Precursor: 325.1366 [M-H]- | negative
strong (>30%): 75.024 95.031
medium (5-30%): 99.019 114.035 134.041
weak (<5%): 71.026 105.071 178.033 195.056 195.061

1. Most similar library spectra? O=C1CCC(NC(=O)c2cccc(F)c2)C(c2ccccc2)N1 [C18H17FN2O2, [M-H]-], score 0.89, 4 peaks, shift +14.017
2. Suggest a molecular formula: C19H19FN2O2
3. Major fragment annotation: 134.041 C8H5FN-; 114.035 C8H4N-; 99.019 C3H3N2O2-; 95.031 C6H4F-; 75.024 C6H3-
4. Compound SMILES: CC1(NC(=O)CNC(=O)c2cccc(F)c2)Cc2ccccc2C1
5. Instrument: Bruker timsTOF Pro 2
6. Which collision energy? 60 eV
7. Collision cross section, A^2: 181.8
